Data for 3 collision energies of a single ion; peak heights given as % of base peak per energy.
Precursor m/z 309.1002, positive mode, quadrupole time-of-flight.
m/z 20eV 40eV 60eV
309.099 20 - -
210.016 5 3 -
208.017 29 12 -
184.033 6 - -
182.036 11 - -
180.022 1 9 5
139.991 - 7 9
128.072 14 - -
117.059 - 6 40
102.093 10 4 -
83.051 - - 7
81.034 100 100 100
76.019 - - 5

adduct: [M+H]+
formula: C15H17ClN2O3
smiles: O=C(c1cc(Cl)c[nH]1)N(Cc1ccco1)CC1CCCO1
name: 4-chloro-N-[(furan-2-yl)methyl]-N-[(oxolan-2-yl)methyl]-1H-pyrrole-2-carboxamide
